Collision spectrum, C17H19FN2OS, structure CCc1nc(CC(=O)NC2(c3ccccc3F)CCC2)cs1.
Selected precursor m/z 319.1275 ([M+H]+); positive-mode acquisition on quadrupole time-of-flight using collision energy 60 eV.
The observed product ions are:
[70.996:11];
[83.030:7];
[101.039:16] C8H5+;
[109.045:100] C7H6F+;
[121.045:12] C8H6F+;
[126.038:22] C6H8NS+;
[127.055:4];
[128.063:6];
[129.070:6] C10H9+;
[133.045:8] C9H6F+;
[134.053:14] C9H7F+;
[149.077:5] C10H10F+
CCS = 175.4
